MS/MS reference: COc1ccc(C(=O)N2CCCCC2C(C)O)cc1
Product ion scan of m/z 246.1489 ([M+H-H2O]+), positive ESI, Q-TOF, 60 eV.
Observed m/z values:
<mz_values>63.0248 77.0386 92.0264 98.0129 103.0540 107.0505 135.0447</mz_values>
<intensity_values>0.05 1.00 0.32 0.05 0.05 0.06 0.22</intensity_values>
<label>"C5H3+" "C6H5+" "C6H4O+" "" "" "C7H7O+" "C8H7O2+"</label>
